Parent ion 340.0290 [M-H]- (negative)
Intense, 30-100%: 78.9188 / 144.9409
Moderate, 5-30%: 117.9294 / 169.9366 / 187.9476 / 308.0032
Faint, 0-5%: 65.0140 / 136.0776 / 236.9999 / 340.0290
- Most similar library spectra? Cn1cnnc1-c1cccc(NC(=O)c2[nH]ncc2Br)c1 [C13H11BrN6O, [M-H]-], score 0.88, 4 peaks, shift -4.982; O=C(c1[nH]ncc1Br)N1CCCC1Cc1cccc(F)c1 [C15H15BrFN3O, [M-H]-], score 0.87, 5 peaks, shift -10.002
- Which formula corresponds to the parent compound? C13H16BrN3O3
- Which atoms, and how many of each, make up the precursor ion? C13H15BrN3O3-
- Give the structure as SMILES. c1(C(=O)NC2C3CCC(C3)C2C(=O)OC)[nH]ncc1Br
- MS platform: Bruker timsTOF Pro 2
- Energy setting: 40 eV
- Collision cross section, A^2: 170.5
